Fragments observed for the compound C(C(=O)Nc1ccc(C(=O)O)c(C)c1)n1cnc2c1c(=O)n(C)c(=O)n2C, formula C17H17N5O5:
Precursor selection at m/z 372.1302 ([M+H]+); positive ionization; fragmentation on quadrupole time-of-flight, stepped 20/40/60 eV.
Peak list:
INTENSE [> 30 %]	193.072 [C8H9N4O2+]
MODERATE [5–30 %]	81.045 109.040 136.050 181.072 [C7H9N4O2+] 221.067 [C9H9N4O3+] 354.119 [C17H16N5O4+] 372.129 [C17H18N5O5+]
